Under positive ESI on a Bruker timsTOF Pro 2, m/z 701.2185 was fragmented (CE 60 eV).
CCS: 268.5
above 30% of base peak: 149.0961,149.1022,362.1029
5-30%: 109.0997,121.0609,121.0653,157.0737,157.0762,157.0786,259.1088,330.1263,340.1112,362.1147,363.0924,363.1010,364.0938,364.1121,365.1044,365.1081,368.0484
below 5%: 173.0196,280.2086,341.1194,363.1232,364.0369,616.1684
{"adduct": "[2M+Na]+", "formula": "C19H18ClN3O", "rdbe": "12", "smiles": "C(=O)(Cn1cc(-c2ccccc2)cn1)Nc1c(C)cc(C)cc1Cl"}
